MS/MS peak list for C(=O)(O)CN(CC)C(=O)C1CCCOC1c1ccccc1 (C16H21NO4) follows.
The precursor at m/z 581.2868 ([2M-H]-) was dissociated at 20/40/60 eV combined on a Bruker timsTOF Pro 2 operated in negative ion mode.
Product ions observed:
- big peaks (30-100%): 216.139, 290.140
- mid-size peaks (5-30%): 102.054, 159.082, 183.141
